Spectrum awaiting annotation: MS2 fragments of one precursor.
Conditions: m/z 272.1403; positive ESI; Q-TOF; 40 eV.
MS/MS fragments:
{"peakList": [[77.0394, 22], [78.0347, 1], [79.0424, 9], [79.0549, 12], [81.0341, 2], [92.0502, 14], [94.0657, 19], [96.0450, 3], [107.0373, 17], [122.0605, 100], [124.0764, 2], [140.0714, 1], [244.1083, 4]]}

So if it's [M+H]+, the molecule itself is 272.1403 - 1.0073 = 271.1330 Da.
Within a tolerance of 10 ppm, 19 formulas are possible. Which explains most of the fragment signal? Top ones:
C12H18FN3O3 -0.7 ppm, 98%
C13H22NO3P -2.6 ppm, 98%
C14H22ClNO2 -3.3 ppm, 98%
C15H17N3O2 +3.5 ppm, 100%
C8H14FN9O +9.2 ppm, 100%
Equal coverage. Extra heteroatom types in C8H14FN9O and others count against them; C15H17N3O2 stands (+3.5 ppm, RDBE 9).
My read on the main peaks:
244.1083 C13H14N3O2+, loss of ethylene (C2H4)
122.0605 C7H8NO+, loss of C8H10N2O
107.0373 C6H5NO+, loss of C9H13N2O
94.0657 C6H8N+, loss of C9H10N2O2
92.0502 C6H6N+, loss of C9H12N2O2
79.0424 C5H5N+, loss of C10H13N2O2
77.0394 C6H5+, loss of C9H13N3O2
Output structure COc1cccc(Cn2cnc(C3CCC3)cc2=O)n1, formula C15H17N3O2.
